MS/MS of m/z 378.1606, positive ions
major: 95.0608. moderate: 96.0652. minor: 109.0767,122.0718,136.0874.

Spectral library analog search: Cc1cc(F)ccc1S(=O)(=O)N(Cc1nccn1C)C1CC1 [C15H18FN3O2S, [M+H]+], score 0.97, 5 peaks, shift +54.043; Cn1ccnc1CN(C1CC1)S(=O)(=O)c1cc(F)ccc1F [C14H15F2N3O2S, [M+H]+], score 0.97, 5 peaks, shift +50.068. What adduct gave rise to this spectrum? [M+H]+. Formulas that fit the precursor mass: C17H23N5O3S (+3.1 ppm), C9H19F4N9O3 (-3.6 ppm), C13H27F3N3O2PS (+5.2 ppm), C14H27N5O3S2 (-5.9 ppm), C14H21F2N5O5 (+6.0 ppm); 94 CHNOPSFCl formulas within 10 ppm. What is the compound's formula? C17H23N5O3S. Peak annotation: 95.0608 C5H7N2+. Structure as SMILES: Cn1ccnc1CN(C1CC1)S(=O)(=O)c1c[nH]c(C(=O)N2CCCC2)c1. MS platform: Bruker timsTOF Pro 2. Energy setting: 60 eV. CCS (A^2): 193.9.
